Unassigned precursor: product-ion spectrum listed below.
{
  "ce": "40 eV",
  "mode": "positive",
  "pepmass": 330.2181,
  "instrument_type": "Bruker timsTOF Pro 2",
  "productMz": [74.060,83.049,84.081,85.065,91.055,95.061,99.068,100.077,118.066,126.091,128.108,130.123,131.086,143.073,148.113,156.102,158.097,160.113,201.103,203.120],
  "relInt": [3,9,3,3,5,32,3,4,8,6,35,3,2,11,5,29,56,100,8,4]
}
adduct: [M+H]+
neutral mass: 329.2103
precursor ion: C19H28N3O2+
fragments: 201.103 C12H13N2O+; 160.113 C11H14N+; 158.097 C11H12N+; 156.102 C8H14NO2+; 143.073 C10H9N+; 128.108 C7H14NO+; 95.061 C5H7N2+; 83.049 C5H7O+
formula: C19H27N3O2
smiles: O=C(CC1CCCC1)NC1CCC(C(=O)Nc2ccncc2)CC1
